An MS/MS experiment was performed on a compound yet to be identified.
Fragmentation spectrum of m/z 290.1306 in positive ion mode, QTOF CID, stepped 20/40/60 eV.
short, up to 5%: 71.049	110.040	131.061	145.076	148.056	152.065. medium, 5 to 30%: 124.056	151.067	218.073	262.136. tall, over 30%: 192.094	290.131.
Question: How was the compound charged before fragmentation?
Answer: [M+H]+
Question: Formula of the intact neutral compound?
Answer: C15H16FN3O2
Question: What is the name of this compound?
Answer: N-[1-(2-fluorophenyl)-3-methyl-1H-pyrazol-5-yl]oxolane-2-carboxamide
Question: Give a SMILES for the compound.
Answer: Cc1cc(NC(=O)C2CCCO2)n(-c2ccccc2F)n1
